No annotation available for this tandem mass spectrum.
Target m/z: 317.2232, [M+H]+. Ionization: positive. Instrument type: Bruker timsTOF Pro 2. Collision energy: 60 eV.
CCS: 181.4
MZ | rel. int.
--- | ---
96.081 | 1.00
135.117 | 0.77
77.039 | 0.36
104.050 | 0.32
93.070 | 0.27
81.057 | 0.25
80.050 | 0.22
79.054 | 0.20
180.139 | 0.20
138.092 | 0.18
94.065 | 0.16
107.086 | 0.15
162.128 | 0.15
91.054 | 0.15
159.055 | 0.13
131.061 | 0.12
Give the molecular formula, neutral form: C19H28N2O2. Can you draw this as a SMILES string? CC(C)(NC(=O)C1C2CC3CC(C2)CC1C3)c1c(C)noc1C.
